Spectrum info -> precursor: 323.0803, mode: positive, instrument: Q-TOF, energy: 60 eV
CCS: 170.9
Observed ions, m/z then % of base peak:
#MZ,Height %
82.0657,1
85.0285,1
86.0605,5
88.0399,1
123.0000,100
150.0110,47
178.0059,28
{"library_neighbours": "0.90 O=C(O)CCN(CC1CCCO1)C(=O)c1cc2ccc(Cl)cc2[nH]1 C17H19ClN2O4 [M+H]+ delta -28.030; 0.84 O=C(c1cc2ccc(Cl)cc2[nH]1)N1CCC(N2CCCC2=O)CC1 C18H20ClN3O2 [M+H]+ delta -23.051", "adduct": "[M+H]+", "neutral_mass": "322.0720", "candidate_formulas": "C15H15ClN2O4 (+3.1 ppm), C10H15FN4O5S (-5.3 ppm), C11H21Cl2FO5 (-6.2 ppm); 86 CHNOPSFCl formulas within 10 ppm", "formula": "C15H15ClN2O4", "precursor_ion": "C15H16ClN2O4+", "smiles": "O=C(O)CC1CN(C(=O)c2cc3cc(Cl)ccc3[nH]2)CCO1"}
